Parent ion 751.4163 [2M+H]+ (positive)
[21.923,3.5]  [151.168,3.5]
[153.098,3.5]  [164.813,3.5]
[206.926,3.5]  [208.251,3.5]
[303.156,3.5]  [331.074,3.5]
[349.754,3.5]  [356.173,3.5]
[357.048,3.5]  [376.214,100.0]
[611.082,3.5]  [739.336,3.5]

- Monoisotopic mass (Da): 375.2059
- Assigned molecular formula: C22H25N5O
- Annotated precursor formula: C44H51N10O2+
- Which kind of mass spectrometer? Bruker timsTOF Pro 2
- Collision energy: 60 eV
- Collision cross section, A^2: 269.2
